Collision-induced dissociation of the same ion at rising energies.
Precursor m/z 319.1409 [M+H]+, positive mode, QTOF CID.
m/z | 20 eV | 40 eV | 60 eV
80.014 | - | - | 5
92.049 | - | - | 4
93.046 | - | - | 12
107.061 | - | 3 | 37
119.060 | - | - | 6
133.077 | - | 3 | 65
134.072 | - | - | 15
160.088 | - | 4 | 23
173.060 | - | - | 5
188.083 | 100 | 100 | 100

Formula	C15H18N4O4
Name	4-{2,5,7-trimethylpyrazolo[1,5-a]pyrimidine-3-carbonyl}morpholine-2-carboxylic acid
Smiles	Cc1cc(C)n2nc(C)c(C(=O)N3CCOC(C(=O)O)C3)c2n1
